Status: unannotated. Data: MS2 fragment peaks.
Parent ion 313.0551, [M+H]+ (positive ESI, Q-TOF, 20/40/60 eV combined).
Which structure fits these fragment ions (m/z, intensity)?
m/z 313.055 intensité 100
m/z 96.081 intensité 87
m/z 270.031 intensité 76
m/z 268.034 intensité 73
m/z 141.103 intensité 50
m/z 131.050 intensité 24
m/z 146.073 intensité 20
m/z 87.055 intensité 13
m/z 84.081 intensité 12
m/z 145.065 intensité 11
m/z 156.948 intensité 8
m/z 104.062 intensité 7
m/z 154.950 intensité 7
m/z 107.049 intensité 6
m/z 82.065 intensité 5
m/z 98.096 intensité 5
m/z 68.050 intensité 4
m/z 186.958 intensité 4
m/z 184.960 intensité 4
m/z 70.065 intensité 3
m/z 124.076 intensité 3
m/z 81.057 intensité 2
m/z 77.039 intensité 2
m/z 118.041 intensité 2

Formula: C13H17BrN2O2
Smiles: c1ccc(OC2CCN(CC(N)=O)CC2)cc1Br
